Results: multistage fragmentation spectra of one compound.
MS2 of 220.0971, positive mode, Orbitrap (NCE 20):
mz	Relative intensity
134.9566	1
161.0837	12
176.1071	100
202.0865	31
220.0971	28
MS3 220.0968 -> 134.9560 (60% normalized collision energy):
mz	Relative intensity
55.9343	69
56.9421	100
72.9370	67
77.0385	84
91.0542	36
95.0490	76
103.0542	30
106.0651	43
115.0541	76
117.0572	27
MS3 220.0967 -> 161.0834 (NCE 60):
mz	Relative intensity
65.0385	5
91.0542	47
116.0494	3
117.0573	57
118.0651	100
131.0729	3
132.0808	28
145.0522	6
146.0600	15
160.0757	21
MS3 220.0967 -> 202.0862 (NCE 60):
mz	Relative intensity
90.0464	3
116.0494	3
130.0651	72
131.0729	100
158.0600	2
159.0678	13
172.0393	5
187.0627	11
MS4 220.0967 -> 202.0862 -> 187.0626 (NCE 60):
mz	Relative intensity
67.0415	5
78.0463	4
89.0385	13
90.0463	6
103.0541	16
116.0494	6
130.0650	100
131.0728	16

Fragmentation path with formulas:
C12H14NO3+ -(C2H3O2)-> C10H11NO+
C12H14NO3+ -(H2O)-> C12H12NO2+ -(CH3)-> C11H9NO2+
Question: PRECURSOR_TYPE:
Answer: [M+H]+
Question: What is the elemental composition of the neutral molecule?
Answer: C12H13NO3
Question: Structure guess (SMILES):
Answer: c1cc(OC)cc2c(C(=O)O)c(C)n(C)c12
